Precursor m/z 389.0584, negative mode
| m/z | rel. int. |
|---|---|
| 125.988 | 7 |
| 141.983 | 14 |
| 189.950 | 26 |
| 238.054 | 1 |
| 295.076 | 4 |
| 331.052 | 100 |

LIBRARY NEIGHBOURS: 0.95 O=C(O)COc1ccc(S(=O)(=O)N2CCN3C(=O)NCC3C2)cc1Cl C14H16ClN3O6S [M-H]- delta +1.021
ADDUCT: [M-H]-
FORMULA: C15H19ClN2O6S
SMILES: CNC(=O)C1CCCN(S(=O)(=O)c2ccc(OCC(=O)O)c(Cl)c2)C1
INSTRUMENT: Bruker timsTOF Pro 2
COLLISION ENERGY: 40 eV
CCS: 176.9
